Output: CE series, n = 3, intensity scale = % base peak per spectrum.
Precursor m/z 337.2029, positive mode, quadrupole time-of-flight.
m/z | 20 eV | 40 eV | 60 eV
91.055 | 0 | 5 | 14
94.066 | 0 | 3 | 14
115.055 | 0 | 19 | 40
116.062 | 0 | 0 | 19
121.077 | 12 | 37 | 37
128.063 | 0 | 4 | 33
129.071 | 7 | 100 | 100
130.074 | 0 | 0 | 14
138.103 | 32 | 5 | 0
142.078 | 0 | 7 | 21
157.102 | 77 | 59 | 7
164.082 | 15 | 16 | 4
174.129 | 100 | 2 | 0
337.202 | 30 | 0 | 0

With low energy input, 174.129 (C12H16N+) is the prominent product ion; with high energy input, 129.071 (C10H9+) is.
Fragmented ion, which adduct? [M+H]+. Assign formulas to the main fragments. 174.129 C12H16N+, 164.082 C8H10N3O+, 157.102 C12H13+, 142.078 C11H10+, 138.103 C7H12N3+, 129.071 C10H9+, 128.063 C10H8+, 121.077 C7H9N2+. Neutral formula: C20H24N4O. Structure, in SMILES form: O=C(NCC1CC12CCc1ccccc12)NC1CCc2[nH]ncc2C1.
